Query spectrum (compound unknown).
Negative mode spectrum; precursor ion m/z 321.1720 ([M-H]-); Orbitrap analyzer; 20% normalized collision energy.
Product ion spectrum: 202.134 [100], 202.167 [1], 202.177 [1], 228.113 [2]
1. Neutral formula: C19H22N4O
2. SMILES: CCC(C)C(NC(=O)Nc1ccccc1)c1nc2ccccc2[nH]1
